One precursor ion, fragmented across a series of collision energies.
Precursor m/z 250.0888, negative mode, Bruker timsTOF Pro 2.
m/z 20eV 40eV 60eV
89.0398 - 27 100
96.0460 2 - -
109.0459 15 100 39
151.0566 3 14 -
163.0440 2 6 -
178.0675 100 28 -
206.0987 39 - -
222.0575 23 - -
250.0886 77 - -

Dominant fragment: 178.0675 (C10H9FNO-) at low energy, 89.0398 (C7H5-) at high energy.
How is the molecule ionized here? [M-H]-. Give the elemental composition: C13H14FNO3. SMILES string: Cc1ccc(C(=O)NC2(C(=O)O)CCC2)cc1F.
